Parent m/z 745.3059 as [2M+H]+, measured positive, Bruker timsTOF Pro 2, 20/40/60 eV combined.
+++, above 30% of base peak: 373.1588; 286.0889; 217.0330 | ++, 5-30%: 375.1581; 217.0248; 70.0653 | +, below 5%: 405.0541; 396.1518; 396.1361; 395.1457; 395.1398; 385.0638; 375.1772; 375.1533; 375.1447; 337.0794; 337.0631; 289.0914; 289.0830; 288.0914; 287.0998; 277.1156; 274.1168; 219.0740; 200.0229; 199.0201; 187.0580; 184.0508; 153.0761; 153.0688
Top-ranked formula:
C20H24N2O3S
Which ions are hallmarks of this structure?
70.0653 = pyrrolinium (proline/pyrrolidine immonium)
Propose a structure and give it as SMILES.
CCCNC(=O)C1CCCN1S(=O)(=O)c1ccccc1-c1ccccc1
